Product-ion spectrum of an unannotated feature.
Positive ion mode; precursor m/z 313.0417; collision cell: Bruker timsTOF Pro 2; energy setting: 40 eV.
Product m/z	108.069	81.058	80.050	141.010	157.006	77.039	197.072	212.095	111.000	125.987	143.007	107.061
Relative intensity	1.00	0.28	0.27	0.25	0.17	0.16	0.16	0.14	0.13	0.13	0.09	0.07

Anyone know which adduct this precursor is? [M+H]+. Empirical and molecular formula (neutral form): C13H13ClN2O3S. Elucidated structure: COc1ccc(S(=O)(=O)Nc2cc(C)ccn2)cc1Cl.
